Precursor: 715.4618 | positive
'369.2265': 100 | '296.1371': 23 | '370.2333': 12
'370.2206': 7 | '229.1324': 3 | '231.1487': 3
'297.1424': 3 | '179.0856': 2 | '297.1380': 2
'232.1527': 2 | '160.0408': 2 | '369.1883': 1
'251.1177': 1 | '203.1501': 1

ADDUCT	[2M+Na]+
NEUTRAL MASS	346.2369
FORMULA	C19H30N4O2
FRAGMENTS	369.2265 C19H30N4NaO2+; 296.1371 C15H19N3NaO2+
SMILES	CC(C)CNC(=O)NC(=O)CNc1ccccc1N1CCCCCC1
INSTRUMENT	Bruker timsTOF Pro 2
COLLISION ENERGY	stepped 20/40/60 eV
CCS	291.7
